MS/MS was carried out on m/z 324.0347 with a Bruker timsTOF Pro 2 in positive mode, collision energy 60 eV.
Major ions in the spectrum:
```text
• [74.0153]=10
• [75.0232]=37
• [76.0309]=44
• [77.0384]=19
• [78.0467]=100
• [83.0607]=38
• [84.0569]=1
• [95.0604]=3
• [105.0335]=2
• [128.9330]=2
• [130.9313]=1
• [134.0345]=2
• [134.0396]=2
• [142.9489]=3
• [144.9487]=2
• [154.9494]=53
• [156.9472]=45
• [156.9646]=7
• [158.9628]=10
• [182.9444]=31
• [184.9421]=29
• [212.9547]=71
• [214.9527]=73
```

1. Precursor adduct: [M+H]+
2. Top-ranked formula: C13H14BrN3O2
3. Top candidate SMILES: c1c(CNCc2ccnn2C)cc2c(c1Br)OCO2
